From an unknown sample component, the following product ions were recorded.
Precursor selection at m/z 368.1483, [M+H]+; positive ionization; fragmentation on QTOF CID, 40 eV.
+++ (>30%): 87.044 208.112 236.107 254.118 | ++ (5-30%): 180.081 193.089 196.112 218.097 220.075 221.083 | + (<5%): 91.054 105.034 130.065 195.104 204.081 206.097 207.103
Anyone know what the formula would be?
C21H21NO5
What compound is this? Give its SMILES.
N1(C(=O)COC(=O)C2COCCO2)c2ccccc2CCc2ccccc21
